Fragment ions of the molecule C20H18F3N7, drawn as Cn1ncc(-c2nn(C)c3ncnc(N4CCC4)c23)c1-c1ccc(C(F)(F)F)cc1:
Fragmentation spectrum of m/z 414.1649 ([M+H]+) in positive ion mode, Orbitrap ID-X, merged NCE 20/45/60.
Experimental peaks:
high: m/z 186.0526, 414.1652 [C20H19F3N7+]
mid: m/z 386.1339 [C18H15F3N7+]
low: m/z 145.0260 [C7H4F3+], 366.1270 [C18H14F2N7+], 370.1023 [C17H11F3N7+]
